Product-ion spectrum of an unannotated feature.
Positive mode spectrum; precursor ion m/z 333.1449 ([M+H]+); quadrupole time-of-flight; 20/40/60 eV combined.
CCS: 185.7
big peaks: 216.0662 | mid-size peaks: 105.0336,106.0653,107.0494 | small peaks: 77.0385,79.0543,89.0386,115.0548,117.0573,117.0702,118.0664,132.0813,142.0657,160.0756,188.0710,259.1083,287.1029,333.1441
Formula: C17H20N2O5
Smiles: CCOC(=O)C(C)NC(=O)c1ccc(CN2C(=O)CCC2=O)cc1
